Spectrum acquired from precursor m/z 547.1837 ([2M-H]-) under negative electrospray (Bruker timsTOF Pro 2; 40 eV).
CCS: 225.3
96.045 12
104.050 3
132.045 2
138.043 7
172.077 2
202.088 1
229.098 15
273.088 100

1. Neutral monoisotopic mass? 274.0954
2. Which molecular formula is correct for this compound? C14H14N2O4
3. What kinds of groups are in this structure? carboxylic acid, amide, benzene ring
4. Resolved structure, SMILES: Cc1noc(C)c1C(=O)NCc1cccc(C(=O)O)c1
5. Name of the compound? 3-{[(3,5-dimethyl-1,2-oxazol-4-yl)formamido]methyl}benzoic acid
